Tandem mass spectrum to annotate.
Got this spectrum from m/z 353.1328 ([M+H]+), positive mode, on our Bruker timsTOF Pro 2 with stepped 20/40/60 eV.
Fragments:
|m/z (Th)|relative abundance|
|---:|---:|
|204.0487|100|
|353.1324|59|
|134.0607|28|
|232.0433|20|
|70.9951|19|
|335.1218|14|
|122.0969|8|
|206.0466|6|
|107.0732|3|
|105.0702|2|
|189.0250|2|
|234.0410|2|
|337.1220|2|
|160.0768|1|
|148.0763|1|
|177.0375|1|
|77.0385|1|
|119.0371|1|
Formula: C20H20N2O2S
Smiles: O(C)c1cccc(-c2nc(CC(=O)Nc3ccc(C)cc3C)cs2)c1
